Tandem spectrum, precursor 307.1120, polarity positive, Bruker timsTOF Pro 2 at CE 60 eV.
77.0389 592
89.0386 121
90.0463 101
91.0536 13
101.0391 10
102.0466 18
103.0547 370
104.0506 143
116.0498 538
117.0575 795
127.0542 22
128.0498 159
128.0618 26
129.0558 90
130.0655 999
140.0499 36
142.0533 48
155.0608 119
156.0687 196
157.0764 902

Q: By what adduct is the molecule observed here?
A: [M+H]+
Q: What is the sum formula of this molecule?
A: C15H18N2O3S
Q: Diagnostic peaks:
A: 77.0389 = phenyl
Q: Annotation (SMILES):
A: O=S(=O)(Cc1ccn(-c2ccccc2)n1)CC1CCCO1
